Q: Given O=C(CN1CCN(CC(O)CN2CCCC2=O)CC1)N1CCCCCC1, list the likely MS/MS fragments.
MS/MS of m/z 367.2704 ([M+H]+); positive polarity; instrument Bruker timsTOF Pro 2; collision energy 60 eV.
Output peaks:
[98.084, 100 = C5H10N2+ / 98.061, 97 = C5H8NO+ / 97.077, 59 = C5H9N2+ / 142.087, 53 = C7H12NO2+ / 140.071, 39 = C7H10NO2+ / 70.066, 33 = C4H8N+ / 155.118, 31 = C8H15N2O+ / 112.076, 24 = C6H10NO+ / 137.108, 12 = C8H13N2+ / 83.061, 12 = C4H7N2+ / 124.076, 8 = C7H10NO+ / 96.081, 8 = C6H10N+ / 94.066, 8 = C6H8N+ / 101.108, 7 = C5H13N2+ / 111.092, 5 = C6H11N2+ / 122.060, 5 = C7H8NO+ / 69.034, 5 = C4H5O+ / 86.061, 4 = C4H8NO+ / 82.066, 4 = C5H8N+ / 124.100, 4 = C7H12N2+]
Ion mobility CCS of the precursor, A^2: 195.1
